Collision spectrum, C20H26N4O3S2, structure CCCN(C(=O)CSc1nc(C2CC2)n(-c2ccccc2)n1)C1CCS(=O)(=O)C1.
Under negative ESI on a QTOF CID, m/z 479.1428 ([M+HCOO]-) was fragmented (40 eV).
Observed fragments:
High | 200.084 / 216.061 [C11H10N3S-]
Mid | 109.013 / 241.144 / 241.147
Low | 117.046 / 117.049
Collision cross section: 210.2
